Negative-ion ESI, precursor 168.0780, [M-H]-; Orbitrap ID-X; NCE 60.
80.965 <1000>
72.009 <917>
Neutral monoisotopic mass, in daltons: 169.0851. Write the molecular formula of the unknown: C7H11N3O2. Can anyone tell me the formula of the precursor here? C7H10N3O2-. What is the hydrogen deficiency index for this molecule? 4.
